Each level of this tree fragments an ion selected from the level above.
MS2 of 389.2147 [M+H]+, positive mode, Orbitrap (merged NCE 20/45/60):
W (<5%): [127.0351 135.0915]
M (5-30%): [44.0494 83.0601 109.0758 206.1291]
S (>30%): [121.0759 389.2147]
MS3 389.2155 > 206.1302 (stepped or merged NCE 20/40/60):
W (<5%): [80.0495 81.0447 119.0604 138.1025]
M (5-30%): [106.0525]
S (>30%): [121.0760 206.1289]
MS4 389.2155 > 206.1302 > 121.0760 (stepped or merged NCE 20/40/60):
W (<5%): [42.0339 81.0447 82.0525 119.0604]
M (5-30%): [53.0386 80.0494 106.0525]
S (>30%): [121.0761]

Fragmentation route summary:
C21H27F2N4O+ -(C10H11F2N)-> C11H16N3O+ -(C4H7NO)-> C7H9N2+
State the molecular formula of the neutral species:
C21H26F2N4O
Proposed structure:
Cn1ccnc1C1CN(CCCc2c(F)cccc2F)CC1NC(=O)C1CC1
